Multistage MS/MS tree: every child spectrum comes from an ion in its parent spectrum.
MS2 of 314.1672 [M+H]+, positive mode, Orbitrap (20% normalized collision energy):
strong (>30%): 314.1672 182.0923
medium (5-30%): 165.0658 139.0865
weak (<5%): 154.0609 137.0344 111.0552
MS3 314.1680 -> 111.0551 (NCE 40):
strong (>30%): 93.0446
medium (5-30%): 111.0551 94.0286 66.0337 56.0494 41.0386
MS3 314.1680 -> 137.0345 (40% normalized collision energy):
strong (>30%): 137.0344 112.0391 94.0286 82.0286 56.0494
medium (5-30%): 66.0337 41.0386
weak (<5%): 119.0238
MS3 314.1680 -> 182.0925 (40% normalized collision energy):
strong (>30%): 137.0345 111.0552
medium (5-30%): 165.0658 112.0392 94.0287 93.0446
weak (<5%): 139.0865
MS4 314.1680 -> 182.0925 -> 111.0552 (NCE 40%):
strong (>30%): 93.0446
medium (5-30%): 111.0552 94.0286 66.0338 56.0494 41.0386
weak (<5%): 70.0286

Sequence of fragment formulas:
C15H22F2N3O2+ -(C10H15F2NO)-> C5H7N2O+
C15H22F2N3O2+ -(C9H17F2N)-> C6H5N2O2+
C15H22F2N3O2+ -(C7H10F2)-> C8H12N3O2+ -(C3H5NO)-> C5H7N2O+
1. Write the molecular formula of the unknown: C15H21F2N3O2
2. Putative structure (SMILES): C1(F)(F)CCC(C)(NC(=O)Nc2cccc(OCC)n2)CC1
